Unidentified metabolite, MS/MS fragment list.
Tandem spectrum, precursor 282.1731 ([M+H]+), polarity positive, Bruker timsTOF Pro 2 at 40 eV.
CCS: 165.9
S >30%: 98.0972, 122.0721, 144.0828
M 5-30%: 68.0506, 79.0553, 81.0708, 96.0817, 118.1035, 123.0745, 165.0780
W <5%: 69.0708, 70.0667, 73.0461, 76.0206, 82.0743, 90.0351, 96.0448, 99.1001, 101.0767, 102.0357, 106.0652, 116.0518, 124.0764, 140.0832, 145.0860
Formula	C13H20FN5O
Smiles	CC1(F)CCCN(C(=O)NCc2nc(C3CC3)n[nH]2)C1
Name	N-[(3-cyclopropyl-1H-1,2,4-triazol-5-yl)methyl]-3-fluoro-3-methylpiperidine-1-carboxamide
